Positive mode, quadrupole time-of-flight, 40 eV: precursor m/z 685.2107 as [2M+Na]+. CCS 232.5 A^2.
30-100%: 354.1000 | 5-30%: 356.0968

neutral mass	331.1103
formula	C15H17N5O2S
